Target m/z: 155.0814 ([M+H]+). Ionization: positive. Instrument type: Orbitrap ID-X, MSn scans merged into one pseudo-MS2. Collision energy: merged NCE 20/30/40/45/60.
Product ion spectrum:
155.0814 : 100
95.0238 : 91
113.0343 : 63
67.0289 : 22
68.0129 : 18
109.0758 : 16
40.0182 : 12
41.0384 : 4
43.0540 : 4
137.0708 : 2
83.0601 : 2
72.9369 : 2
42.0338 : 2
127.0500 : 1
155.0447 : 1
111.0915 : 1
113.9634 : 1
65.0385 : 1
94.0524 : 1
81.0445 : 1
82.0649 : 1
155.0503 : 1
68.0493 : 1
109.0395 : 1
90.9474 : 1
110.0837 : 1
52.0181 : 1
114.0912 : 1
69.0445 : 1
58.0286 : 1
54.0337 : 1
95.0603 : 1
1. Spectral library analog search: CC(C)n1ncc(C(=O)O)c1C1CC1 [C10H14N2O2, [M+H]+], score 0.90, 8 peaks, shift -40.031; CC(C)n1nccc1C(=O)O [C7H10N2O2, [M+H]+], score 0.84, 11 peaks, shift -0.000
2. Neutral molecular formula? C7H10N2O2
3. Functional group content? carboxylic acid, imidazole
4. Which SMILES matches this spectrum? CC(C)n1cnc(C(=O)O)c1
5. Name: 1-isopropyl-1H-imidazole-4-carboxylic acid
